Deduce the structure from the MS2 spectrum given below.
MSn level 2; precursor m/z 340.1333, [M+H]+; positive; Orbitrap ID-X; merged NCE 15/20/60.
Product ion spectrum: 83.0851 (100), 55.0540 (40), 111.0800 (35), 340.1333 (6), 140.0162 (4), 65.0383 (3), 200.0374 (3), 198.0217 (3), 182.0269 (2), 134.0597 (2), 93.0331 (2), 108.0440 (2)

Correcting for [M+H]+, the parent compound comes out at 340.1333 - 1.0073 = 339.1260 Da.
29 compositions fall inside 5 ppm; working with C15H21N3O4S (+2.2 ppm; RDBE 7).
Observed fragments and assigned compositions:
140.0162 C6H6NOS+, loss of C9H16N2O3
111.0800 C7H11O+, loss of C8H11N3O3S
83.0851 C6H11+, loss of C9H11N3O4S
65.0383 C5H5+, loss of C10H17N3O4S
55.0540 C4H7+, loss of C11H15N3O4S
Observed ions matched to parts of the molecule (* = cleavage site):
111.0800 *C(=O)C1CCCCC1
83.0851 *C1CCCCC1
Formula C15H21N3O4S - structure CC(=O)Nc1ccc(S(=O)(=O)NNC(=O)C2CCCCC2)cc1.
